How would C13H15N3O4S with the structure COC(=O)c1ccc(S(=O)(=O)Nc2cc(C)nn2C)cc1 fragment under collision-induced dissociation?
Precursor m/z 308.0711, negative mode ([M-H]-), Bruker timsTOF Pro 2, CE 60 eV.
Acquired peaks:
76.032 214
92.027 999
95.050 416
110.072 340
115.042 133
120.022 394
135.045 467
136.016 213
140.038 916
151.040 333
155.048 318
169.064 252
170.071 291
184.088 203
185.097 795
199.052 133
